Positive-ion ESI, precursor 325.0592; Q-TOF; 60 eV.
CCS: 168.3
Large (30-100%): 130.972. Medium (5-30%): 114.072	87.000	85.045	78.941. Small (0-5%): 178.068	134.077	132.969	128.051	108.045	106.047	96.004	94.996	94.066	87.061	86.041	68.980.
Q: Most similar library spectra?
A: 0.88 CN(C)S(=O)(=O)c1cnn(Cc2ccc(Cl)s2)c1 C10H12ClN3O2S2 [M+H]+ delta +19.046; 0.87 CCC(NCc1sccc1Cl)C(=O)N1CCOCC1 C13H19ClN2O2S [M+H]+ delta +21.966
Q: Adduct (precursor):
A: [M+H]+
Q: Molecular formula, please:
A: C12H15ClF2N2O2S
Q: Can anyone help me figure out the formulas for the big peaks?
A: 114.072 C6H9FN+, 106.047 C4H6F2N+, 94.996 C5H3S+, 85.045 C5H6F+
Q: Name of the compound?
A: N-[(5-chlorothiophen-2-yl)methyl]-4,4-difluoro-3-(hydroxymethyl)piperidine-1-carboxamide
Q: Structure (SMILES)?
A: N(Cc1ccc(Cl)s1)C(=O)N1CCC(F)(F)C(CO)C1
